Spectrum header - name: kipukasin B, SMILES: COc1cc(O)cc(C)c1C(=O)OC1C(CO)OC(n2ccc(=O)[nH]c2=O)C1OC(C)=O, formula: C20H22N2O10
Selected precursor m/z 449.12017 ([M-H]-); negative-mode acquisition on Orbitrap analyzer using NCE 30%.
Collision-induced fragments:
59.01370 21 C2H3O2-
111.01993 999 C4H3N2O2-
137.06070 161 C8H9O2-
152.03519 54 C7H6NO3-
154.05083 27
181.05032 305 C9H9O4-
182.04547 94 C8H8NO4-
194.04524 52 C9H8NO4-
200.05588 65
225.05095 42 C9H9N2O5-
346.09042 83
